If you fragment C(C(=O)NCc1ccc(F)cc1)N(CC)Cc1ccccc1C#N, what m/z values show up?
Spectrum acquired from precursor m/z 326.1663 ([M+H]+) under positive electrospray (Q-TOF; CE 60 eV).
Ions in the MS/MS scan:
116.0498 (100, C8H6N+), 89.0384 (19, C7H5+), 109.0449 (8, C7H6F+)
Ion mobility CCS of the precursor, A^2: 177.0
